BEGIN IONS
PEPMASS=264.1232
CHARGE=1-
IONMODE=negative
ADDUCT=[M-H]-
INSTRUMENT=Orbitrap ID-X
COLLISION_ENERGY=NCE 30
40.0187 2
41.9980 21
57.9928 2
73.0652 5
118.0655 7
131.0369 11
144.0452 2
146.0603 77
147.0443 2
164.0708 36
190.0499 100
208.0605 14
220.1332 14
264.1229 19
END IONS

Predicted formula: C14H19NO4. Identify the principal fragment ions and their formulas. 220.1332 C13H18NO2-; 208.0605 C10H10NO4-; 190.0499 C10H8NO3-; 164.0708 C9H10NO2-; 146.0603 C9H8NO-; 131.0369 C8H5NO-; 118.0655 C8H8N-; 41.9980 CNO-. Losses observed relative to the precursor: CO2 (carbon dioxide) to 220.1332; C4H8 (butene) to 208.0605; C5H8O2 (a Boc group, as isobutene + CO2) to 164.0708. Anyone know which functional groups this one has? carboxylic acid; carbamate; benzene ring. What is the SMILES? CC(NC(=O)OC(C)(C)C)c1cccc(C(=O)O)c1. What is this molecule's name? (S)-3-(1-TERT-BUTOXYCARBONYLAMINO-ETHYL)-BENZOIC ACID.
